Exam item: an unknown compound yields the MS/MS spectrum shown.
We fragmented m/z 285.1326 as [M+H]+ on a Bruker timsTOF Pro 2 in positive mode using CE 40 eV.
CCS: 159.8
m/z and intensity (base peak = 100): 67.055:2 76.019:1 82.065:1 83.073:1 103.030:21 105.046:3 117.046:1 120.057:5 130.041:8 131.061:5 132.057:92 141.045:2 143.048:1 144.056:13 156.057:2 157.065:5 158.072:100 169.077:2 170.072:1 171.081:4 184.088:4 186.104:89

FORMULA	C13H15F3N4
SMILES	N#Cc1ccc(N2CCCC(NCC(F)(F)F)C2)nc1
